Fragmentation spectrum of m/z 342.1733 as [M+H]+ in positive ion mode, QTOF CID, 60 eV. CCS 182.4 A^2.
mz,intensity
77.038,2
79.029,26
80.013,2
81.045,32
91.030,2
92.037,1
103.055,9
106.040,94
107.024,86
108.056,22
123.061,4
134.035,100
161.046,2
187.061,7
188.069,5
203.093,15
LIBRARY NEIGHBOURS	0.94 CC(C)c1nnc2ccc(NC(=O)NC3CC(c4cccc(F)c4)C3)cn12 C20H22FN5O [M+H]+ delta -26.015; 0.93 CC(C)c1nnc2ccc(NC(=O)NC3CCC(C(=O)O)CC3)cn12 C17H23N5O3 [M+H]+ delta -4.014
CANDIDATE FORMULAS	C15H21F2N5O2 (-0.9 ppm), C10H27N7O2S2 (-2.2 ppm), C18H20FN5O (+2.4 ppm), C12H25ClFN5O3 (+8.9 ppm); 37 CHNOPSFCl formulas within 10 ppm
FORMULA	C18H20FN5O
PRECURSOR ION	C18H21FN5O+
FRAGMENTS	203.093 C10H11N4O+; 188.069 C9H8N4O+; 187.061 C9H7N4O+; 123.061 C8H8F+; 103.055 C8H7+
SMILES	CC(C)c1nnc2ccc(NC(=O)NCCc3cccc(F)c3)cn12
